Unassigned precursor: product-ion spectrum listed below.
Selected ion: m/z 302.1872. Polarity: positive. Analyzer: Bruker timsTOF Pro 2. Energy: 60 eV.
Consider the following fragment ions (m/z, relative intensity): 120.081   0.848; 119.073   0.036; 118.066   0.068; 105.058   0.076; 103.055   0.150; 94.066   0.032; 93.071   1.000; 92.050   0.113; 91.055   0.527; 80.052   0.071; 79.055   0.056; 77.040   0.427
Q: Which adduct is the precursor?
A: [M+H]+
Q: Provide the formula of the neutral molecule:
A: C17H23N3O2
Q: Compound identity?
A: N-cyclopropyl-1-[6-(propan-2-yl)pyridine-2-carbonyl]pyrrolidine-2-carboxamide
Q: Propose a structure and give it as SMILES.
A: CC(C)c1cccc(C(=O)N2CCCC2C(=O)NC2CC2)n1
